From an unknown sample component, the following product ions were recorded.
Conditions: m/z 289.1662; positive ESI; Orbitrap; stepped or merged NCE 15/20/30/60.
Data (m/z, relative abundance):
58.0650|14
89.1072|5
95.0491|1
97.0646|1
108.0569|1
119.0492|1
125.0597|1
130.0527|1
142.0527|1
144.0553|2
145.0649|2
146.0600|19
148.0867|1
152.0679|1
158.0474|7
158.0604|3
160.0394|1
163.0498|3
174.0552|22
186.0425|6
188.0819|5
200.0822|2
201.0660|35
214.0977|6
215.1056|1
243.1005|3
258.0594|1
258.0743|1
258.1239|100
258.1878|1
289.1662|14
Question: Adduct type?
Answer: [M+H]+
Question: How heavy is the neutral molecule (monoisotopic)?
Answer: 288.1586
Question: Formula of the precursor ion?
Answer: C15H21N4O2+
Question: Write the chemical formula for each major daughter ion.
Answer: 258.1239 C14H16N3O2+; 201.0660 C11H9N2O2+; 186.0425 C10H6N2O2+; 158.0474 C9H6N2O+; 58.0650 C3H8N+
Question: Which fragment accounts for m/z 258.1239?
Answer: C14H16N3O2+
Question: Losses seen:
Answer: CH5N (methylamine) to 258.1239
Question: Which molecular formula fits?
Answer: C15H20N4O2
Question: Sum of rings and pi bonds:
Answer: 8
Question: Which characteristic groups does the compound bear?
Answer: amide, methoxy, secondary amine, benzene ring, pyrazole
Question: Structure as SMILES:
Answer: CNCCN(C)C(=O)c1cn[nH]c1-c1ccc(OC)cc1
